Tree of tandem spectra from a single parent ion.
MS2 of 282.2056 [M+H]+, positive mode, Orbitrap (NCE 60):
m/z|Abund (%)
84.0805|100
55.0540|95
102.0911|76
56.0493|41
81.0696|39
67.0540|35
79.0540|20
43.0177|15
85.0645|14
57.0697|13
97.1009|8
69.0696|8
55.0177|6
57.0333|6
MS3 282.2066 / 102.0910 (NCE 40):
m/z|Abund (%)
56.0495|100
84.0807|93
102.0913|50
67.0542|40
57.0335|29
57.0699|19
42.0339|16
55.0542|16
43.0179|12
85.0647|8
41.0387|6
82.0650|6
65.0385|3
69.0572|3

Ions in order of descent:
C16H28NO3+, minus C11H16O2 gives C5H12NO+
FORMULA: C16H27NO3
CLASS: N-acylpyrrolidines
SMILES: CC=CCCCCC(=O)C(C)C(=O)N1CCCC1CO
